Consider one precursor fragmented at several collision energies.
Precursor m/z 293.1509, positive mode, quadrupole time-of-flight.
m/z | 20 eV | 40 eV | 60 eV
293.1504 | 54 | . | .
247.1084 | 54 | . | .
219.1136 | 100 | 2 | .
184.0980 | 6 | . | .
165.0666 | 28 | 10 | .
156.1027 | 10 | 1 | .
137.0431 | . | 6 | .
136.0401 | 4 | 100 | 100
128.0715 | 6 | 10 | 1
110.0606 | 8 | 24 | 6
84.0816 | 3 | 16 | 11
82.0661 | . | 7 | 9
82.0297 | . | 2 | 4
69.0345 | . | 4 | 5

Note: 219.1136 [C12H15N2O2+] is the top peak at low CE, replaced by 136.0401 [C7H6NO2+] once the energy is high.
adduct	[M+H]+
fragments	247.1084 C13H15N2O3+, 219.1136 C12H15N2O2+, 165.0666 C8H9N2O2+, 156.1027 C8H14NO2+, 136.0401 C7H6NO2+, 128.0715 C6H10NO2+, 110.0606 C6H8NO+, 84.0816 C5H10N+
formula	C15H20N2O4
smiles	CCOC(=O)C1CCN(C(=O)c2cc(C3CC3)on2)CC1
